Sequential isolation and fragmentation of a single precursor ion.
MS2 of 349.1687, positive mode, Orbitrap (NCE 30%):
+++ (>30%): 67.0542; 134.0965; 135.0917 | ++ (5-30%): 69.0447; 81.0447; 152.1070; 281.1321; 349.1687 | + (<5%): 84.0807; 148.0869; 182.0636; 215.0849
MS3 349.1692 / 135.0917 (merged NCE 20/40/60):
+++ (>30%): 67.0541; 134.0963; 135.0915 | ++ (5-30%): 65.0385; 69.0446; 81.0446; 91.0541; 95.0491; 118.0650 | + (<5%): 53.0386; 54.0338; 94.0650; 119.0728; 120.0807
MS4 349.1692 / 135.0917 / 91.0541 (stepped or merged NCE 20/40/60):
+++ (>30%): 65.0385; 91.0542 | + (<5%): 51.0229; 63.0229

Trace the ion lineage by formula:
C17H25N4O2S+, minus C9H14N2O2S gives C8H11N2+, minus CH4N2 gives C7H7+
1. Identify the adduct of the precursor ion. [M+H]+
2. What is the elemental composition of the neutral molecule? C17H24N4O2S
3. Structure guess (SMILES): C1C(Cn2cccn2)CC1NS(=O)(=O)c1ccc(C)c(N(C)C)c1
